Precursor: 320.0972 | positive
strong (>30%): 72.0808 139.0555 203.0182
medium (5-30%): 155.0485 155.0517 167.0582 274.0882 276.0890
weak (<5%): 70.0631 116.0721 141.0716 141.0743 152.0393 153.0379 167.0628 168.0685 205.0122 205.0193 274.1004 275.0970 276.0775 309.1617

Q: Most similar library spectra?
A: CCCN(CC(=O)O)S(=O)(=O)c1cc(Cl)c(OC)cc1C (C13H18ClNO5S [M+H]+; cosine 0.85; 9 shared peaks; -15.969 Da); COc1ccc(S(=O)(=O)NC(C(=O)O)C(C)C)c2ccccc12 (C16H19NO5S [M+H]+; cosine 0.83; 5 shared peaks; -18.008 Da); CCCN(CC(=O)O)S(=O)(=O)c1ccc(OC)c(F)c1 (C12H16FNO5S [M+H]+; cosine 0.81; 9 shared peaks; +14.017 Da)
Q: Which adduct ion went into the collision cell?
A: [M+H]+
Q: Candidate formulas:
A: C13H18FNO5S (+3.0 ppm), C11H20F3NO2S2 (+3.7 ppm), C10H16F3NO7 (+6.4 ppm); 57 CHNOPSFCl formulas within 10 ppm
Q: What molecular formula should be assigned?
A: C13H18FNO5S
Q: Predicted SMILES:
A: CCCN(CC(=O)O)S(=O)(=O)c1ccc(OC)c(F)c1C
Q: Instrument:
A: Bruker timsTOF Pro 2
Q: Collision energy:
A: 20 eV
Q: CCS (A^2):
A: 163.5
